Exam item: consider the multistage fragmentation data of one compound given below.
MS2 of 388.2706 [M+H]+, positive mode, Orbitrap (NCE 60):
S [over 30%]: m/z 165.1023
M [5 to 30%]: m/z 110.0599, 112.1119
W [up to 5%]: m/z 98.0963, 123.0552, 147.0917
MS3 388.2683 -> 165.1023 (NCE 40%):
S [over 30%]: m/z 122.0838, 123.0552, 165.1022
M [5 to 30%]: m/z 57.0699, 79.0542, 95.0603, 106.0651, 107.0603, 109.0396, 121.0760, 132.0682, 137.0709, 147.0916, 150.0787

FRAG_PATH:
C21H34N5O2+ -(C12H21N3O)-> C9H13N2O+
{"formula": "C21H33N5O2", "smiles": "Cc1nc(CN2CCC(CNC(=O)c3cn(C)nc3C(C)(C)C)CC2)oc1C"}
